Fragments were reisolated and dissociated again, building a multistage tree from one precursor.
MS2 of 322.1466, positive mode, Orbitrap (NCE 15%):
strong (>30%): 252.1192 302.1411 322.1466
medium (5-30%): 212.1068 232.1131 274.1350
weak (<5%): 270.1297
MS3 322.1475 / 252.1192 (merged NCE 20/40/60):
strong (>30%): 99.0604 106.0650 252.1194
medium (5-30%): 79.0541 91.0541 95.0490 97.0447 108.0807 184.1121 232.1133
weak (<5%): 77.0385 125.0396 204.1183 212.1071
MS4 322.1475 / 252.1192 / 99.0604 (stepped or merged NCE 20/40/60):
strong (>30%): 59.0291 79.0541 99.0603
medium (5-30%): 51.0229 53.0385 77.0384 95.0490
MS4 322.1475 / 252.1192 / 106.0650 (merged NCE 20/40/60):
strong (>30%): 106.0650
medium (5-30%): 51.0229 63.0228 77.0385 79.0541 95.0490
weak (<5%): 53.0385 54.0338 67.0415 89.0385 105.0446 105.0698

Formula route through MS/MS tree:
C15H18F2N5O+, minus CH2N4 gives C14H16F2NO+, minus C8H8FNO gives C6H8F+
C15H18F2N5O+, minus CH2N4 gives C14H16F2NO+, minus C7H8F2O gives C7H8N+
adduct	[M+H]+
formula	C15H17F2N5O
smiles	O=C(Nc1cccc(Cc2nn[nH]n2)c1)C1CCCC(F)(F)C1
